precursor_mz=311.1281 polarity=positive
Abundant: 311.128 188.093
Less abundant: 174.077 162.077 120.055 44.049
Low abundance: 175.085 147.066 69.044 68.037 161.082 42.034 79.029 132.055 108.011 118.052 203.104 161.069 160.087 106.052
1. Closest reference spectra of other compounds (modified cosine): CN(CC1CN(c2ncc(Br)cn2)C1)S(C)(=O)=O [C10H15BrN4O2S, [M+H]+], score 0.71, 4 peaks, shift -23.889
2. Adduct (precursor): [M+H]+
3. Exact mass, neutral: 310.1212
4. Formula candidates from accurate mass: C12H18N6O2S (-1.2 ppm), C11H19F5O4 (+1.5 ppm), C13H24Cl2N2O2 (-2.1 ppm), C7H18F4N6OS (+3.0 ppm), C11H22N2O6S (+3.1 ppm); 19 CHNOPSFCl formulas within 5 ppm
5. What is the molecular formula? C12H18N6O2S
6. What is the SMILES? CCCS(=O)(=O)NCCNc1ccc(-n2cccn2)nn1
7. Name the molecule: N-(2-((6-(1H-pyrazol-1-yl)pyridazin-3-yl)amino)ethyl)propane-1-sulfonamide
8. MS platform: Orbitrap ID-X
9. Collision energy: NCE 20/45/60 merged
